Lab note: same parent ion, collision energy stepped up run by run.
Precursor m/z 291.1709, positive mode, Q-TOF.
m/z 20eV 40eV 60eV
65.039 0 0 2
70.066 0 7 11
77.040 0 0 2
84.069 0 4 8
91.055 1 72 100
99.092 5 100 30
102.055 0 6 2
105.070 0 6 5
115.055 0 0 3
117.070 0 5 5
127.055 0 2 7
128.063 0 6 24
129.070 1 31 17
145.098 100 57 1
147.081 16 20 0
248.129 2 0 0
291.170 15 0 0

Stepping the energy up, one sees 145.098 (C6H13N2O2+) lose its lead to 91.055 (C7H7+).
Q: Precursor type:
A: [M+H]+
Q: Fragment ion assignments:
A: 147.081 C10H11O+; 145.098 C6H13N2O2+; 129.070 C10H9+; 128.063 C10H8+; 99.092 C5H11N2+; 91.055 C7H7+; 70.066 C4H8N+
Q: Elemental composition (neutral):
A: C16H22N2O3
Q: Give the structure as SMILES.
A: O=C(O)CN1CCN(C(=O)CCCc2ccccc2)CC1
